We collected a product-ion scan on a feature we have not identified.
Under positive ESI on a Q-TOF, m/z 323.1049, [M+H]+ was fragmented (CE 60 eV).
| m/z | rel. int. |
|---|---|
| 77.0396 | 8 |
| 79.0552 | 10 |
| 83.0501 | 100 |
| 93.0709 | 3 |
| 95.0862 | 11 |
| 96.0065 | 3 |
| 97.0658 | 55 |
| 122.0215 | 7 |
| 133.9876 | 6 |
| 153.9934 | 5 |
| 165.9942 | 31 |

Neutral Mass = 322.0963
Precursor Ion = C13H18F3N2O2S+
Fragments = 165.9942 C5H3F3NS+, 97.0658 C6H9O+, 83.0501 C5H7O+
Formula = C13H17F3N2O2S
Smiles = CC(C(=O)NCc1nc(C(F)(F)F)cs1)C1CCOCC1
